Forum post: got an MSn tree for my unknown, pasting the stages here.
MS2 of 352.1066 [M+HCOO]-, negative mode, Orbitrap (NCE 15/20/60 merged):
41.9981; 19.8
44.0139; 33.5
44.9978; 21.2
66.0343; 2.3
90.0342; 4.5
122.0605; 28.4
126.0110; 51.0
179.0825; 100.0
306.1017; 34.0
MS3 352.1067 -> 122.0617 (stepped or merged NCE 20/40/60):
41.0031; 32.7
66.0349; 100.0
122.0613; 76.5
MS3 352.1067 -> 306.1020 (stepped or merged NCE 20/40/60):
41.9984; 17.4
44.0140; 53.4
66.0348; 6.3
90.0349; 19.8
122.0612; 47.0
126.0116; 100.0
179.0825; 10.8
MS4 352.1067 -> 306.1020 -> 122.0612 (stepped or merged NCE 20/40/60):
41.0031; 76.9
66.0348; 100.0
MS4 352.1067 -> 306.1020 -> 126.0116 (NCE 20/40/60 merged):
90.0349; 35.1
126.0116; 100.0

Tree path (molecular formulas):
C16H19ClN3O4- -(C9H11ClN2O3)-> C7H8NO-
C16H19ClN3O4- -(CH2O2)-> C15H17ClN3O2- -(C8H9ClN2O)-> C7H8NO-
C16H19ClN3O4- -(CH2O2)-> C15H17ClN3O2- -(C9H12N2O2)-> C6H5ClN-
formula	C15H18ClN3O2
smiles	Cn1cccc1C(O)CCNC(=O)Nc1ccccc1Cl
